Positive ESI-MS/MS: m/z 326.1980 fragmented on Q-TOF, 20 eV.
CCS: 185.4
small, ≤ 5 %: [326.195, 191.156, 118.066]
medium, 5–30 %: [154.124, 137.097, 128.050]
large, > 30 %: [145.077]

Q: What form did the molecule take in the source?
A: [M+H]+
Q: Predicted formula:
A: C18H23N5O
Q: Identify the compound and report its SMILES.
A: CC(NC1C2CCOC2C12CCC2)c1ccc(-n2cnnn2)cc1
